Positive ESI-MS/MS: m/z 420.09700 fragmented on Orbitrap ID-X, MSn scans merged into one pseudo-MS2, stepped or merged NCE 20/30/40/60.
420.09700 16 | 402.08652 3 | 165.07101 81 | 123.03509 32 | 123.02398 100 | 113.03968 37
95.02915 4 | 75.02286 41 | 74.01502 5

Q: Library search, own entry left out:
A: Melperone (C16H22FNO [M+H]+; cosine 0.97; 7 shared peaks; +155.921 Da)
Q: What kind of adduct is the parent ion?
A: [M+H]+
Q: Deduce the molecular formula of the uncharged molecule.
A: C21H23BrFNO2
Q: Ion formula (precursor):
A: C21H24BrFNO2+
Q: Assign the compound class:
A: Organooxygen compounds / Carbonyl compounds
Q: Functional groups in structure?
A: ketone; alcohol; tertiary amine; benzene ring; piperidine; aryl fluoride; aryl bromide
Q: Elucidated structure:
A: c1(C(=O)CCCN2CCC(O)(c3ccc(Br)cc3)CC2)ccc(F)cc1
Q: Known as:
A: bromperidol
